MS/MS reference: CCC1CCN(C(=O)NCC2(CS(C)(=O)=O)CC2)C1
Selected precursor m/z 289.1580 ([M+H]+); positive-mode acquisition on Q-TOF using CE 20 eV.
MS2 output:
mz            INTENSITY (%)
---------------------------
83.086        4.6
98.097        3.0
100.112       32.9
126.092       79.4
143.119       8.9
147.048       8.6
209.166       7.8
289.159       100.0
